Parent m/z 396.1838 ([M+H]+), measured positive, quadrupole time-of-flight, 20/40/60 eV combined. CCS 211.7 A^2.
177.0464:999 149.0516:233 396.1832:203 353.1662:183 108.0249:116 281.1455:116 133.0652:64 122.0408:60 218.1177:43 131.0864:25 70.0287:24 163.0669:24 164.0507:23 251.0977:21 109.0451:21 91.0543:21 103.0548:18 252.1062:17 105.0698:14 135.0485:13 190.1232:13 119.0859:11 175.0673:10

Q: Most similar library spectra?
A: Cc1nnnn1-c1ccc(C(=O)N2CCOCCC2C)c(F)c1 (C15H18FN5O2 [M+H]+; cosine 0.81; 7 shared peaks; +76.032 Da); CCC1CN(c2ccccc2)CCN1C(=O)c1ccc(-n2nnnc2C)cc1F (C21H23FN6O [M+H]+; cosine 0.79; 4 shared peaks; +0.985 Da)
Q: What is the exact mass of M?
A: 395.1758
Q: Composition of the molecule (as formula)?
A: C21H22FN5O2
Q: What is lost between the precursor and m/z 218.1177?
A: C8H7FN4
Q: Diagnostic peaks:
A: 109.0451 = fluorobenzyl, 91.0543 = benzyl/tropylium
Q: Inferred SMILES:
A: CCc1ccc(C2CN(C(=O)c3ccc(-n4nnnc4C)cc3F)CCO2)cc1
